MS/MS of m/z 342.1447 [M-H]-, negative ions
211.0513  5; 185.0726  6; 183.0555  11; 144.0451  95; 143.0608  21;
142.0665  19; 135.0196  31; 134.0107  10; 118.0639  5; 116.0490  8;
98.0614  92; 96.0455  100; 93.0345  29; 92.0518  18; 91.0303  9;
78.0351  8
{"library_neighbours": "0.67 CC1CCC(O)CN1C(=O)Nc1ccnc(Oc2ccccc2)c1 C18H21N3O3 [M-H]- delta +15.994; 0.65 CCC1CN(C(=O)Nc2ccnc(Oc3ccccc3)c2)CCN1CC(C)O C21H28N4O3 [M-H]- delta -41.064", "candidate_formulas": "C13H30ClN3OS2 (+0.3 ppm), C11H26N3O7P (+3.3 ppm), C18H21N3O4 (-3.6 ppm), C12H27Cl2N5O2 (-6.4 ppm), C15H28ClF2NOS (-8.3 ppm); 49 CHNOPSFCl formulas within 10 ppm", "formula": "C18H21N3O4", "fragments": "135.0196 C6H3N2O2-, 98.0614 C5H8NO-, 96.0455 C5H6NO-", "smiles": "COCC1COCCN1C(=O)Nc1ccnc(Oc2ccccc2)c1", "instrument": "Bruker timsTOF Pro 2", "collision_energy": "60 eV", "ccs": "189.9"}
